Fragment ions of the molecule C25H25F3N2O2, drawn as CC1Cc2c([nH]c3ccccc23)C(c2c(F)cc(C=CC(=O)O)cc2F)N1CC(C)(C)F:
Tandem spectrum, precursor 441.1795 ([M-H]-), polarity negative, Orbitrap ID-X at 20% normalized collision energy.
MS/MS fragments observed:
idx       m/z       Abund
1         441.177   999
2         377.181   236
3         375.186   69
4         357.175   92
5         337.169   412
6         302.121   22
7         278.097   284
8         260.088   31
